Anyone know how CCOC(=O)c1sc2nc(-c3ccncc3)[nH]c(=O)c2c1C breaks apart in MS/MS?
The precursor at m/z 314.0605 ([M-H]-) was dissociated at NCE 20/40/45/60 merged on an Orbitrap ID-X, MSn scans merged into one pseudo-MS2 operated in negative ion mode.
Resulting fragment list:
- high: 242.039
- mid: 41.998 65.998 70.996 78.035 94.996 110.007 314.060
- low: 56.980 57.976 136.994 138.002 209.059 241.031
